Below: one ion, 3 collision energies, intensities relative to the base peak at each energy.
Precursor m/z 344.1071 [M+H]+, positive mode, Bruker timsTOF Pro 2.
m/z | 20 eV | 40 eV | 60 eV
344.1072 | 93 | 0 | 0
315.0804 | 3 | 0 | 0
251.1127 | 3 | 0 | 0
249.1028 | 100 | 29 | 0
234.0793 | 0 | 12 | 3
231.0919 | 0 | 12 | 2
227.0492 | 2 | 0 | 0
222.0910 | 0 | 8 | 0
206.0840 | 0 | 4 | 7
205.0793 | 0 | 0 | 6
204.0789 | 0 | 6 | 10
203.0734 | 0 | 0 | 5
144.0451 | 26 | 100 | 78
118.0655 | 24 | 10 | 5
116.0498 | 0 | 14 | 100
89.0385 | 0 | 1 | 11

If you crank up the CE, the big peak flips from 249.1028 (C16H13N2O+) to 116.0498 (C8H6N+).
- MolecularFormula: C17H17N3O3S
- Best-matching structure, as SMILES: CNS(=O)(=O)c1cc(NC(=O)c2ccc3[nH]ccc3c2)ccc1C
